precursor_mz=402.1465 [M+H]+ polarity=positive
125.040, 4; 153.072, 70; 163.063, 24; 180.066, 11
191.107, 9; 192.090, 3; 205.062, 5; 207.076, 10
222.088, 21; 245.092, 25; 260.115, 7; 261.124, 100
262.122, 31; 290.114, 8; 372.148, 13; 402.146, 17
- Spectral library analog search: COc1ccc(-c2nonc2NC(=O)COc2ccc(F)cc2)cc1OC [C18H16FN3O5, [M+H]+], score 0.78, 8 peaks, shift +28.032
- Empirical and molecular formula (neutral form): C20H20FN3O5
- Formula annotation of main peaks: 245.092 C13H13N2O3+; 163.063 C9H9NO2+; 153.072 C9H10FO+
- Structure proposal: CCC(Oc1ccc(F)cc1)C(=O)Nc1nonc1-c1ccc(OC)c(OC)c1
- Instrument: Bruker timsTOF Pro 2
- Which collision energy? 20 eV
- Collision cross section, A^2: 192.1
